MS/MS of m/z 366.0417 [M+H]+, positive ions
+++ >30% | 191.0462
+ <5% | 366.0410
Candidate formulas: C12H8FN7O4S (+0.5 ppm), C16H13Cl2N3O3 (+2.8 ppm), C11H7N7O8 (-3.3 ppm), C12H13FNO9P (+8.8 ppm), C17H7F4NO4 (+9.0 ppm); 139 CHNOPSFCl formulas within 10 ppm
Determine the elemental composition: C16H13Cl2N3O3
Q: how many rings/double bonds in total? 11
Which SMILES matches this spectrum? Cc1oc2ncn(C)c(=O)c2c1C(=O)N(C)c1cc(Cl)cc(Cl)c1
Which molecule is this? N-(3,5-dichlorophenyl)-N,3,6-trimethyl-4-oxo-3H,4H-furo[2,3-d]pyrimidine-5-carboxamide
Which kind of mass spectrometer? Bruker timsTOF Pro 2
CE: 20 eV
Collision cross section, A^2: 176.6
